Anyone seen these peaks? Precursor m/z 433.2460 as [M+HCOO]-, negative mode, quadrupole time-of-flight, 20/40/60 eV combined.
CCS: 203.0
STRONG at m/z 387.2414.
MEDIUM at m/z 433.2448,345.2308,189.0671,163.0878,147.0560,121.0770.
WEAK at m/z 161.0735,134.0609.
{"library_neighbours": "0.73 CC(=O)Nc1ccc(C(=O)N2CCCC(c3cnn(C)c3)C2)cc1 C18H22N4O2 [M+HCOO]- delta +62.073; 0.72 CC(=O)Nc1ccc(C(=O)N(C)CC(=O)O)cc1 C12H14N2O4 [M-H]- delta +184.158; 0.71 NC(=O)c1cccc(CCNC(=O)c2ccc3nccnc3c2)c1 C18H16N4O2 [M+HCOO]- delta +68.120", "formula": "C21H32N4O3", "fragments": "387.2414 C21H31N4O3-, 189.0671 C10H9N2O2-, 163.0878 C9H11N2O-, 147.0560 C8H7N2O-, 121.0770 C7H9N2-", "neutral_losses": "CH2O2 (formic acid from the adduct) to 387.2414", "name": "N-(3-{[({[1-(morpholin-4-yl)cyclohexyl]methyl}carbamoyl)amino]methyl}phenyl)acetamide", "smiles": "CC(=O)Nc1cccc(CNC(=O)NCC2(N3CCOCC3)CCCCC2)c1"}
